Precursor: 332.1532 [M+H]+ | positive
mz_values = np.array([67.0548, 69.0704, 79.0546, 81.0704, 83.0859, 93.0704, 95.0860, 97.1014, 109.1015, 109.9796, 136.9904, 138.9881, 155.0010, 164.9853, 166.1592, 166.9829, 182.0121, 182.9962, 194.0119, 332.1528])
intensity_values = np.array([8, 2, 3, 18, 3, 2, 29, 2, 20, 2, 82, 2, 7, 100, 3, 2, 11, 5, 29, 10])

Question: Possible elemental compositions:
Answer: C12H26FNO6S (-1.7 ppm), C15H25NO5S (+1.8 ppm), C18H22ClN3O (+2.4 ppm), C13H28ClFNO3P (-6.1 ppm), C11H21N7O3S (+9.9 ppm); 45 CHNOPSFCl formulas within 10 ppm
Question: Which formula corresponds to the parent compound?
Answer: C18H22ClN3O
Question: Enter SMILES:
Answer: N#Cc1cnc(C(=O)N2CCCC3(CCCCC3)CC2)c(Cl)c1
Question: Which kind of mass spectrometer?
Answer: Bruker timsTOF Pro 2
Question: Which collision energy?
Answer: 40 eV
Question: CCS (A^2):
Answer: 181.7
